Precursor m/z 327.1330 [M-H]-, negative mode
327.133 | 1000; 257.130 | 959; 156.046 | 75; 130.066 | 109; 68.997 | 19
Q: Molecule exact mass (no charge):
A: 328.1399
Q: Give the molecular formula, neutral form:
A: C16H19F3N2O2
Q: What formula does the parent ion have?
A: C16H18F3N2O2-
Q: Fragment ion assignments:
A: 257.130 C15H17N2O2-; 156.046 C10H6NO-; 130.066 C9H8N-
Q: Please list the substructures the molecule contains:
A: alcohol, urea, benzene ring, pyrrolidine, trifluoromethyl
Q: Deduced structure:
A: O=C(NC1(C(F)(F)F)CCc2ccccc21)N1CCCC1CO
Q: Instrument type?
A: Bruker timsTOF Pro 2
Q: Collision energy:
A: 20 eV
Q: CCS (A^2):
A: 170.9
